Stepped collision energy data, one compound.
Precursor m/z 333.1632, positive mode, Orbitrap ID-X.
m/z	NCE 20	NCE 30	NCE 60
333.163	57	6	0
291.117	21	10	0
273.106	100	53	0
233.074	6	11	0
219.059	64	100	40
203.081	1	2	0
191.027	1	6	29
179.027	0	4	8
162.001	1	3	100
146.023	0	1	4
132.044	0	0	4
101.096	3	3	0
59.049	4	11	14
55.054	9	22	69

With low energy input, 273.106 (C15H17N2OS+) is the prominent product ion; with high energy input, 162.001 (C8H4NOS+) is.
What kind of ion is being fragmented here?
[M+H]+
Give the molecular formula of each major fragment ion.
291.117 C15H19N2O2S+; 273.106 C15H17N2OS+; 233.074 C12H13N2OS+; 219.059 C11H11N2OS+; 191.027 C9H7N2OS+; 162.001 C8H4NOS+; 59.049 C3H7O+; 55.054 C4H7+
Determine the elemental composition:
C18H24N2O2S
Resolved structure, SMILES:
CC(C)OCCCn1c(SCC2CC2)nc2ccccc2c1=O
